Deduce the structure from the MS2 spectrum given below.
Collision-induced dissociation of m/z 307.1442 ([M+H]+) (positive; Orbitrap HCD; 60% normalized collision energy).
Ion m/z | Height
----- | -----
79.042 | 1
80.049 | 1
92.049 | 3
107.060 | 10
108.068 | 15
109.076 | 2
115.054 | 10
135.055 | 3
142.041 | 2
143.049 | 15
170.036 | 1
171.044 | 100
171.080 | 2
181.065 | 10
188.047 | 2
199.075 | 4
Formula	C19H18N2O2
Name	2-ethoxy-N-(3-pyridinylmethyl)-1-naphthamide
Smiles	CCOc1ccc2ccccc2c1C(=O)NCc1cccnc1
